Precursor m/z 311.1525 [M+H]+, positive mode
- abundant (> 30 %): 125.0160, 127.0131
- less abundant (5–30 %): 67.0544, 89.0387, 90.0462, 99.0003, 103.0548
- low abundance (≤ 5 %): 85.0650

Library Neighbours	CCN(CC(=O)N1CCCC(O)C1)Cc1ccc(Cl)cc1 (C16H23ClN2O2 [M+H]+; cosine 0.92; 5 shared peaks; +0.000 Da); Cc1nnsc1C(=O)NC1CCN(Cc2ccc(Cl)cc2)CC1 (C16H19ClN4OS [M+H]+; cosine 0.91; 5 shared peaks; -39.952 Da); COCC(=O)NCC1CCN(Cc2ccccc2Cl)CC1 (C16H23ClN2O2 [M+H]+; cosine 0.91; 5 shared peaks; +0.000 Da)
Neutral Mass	310.1448
Formula	C16H23ClN2O2
Fragments	125.0160 C7H6Cl+, 90.0462 C7H6+, 89.0387 C7H5+, 85.0650 C5H9O+, 67.0544 C5H7+
Smiles	CC(C)C(NC(=O)NC1CCOCC1)c1ccccc1Cl
Instrument	Bruker timsTOF Pro 2
Collision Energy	60 eV
Ccs	169.5
